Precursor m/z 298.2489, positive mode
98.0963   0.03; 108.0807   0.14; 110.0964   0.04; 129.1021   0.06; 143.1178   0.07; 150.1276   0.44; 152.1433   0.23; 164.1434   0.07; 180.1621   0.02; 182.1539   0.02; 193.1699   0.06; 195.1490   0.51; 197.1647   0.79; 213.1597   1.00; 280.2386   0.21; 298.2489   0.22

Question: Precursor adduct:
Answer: [M+H]+
Question: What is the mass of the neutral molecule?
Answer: 297.2416
Question: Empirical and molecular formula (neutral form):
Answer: C16H31N3O2
Question: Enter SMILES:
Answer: CC(C)NC(=O)CN1CCC(O)(CN2CCCCC2)CC1
Question: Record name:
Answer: 2-{4-hydroxy-4-[(piperidin-1-yl)methyl]piperidin-1-yl}-N-(propan-2-yl)acetamide
Question: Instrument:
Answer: Orbitrap ID-X
Question: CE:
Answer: NCE 30%
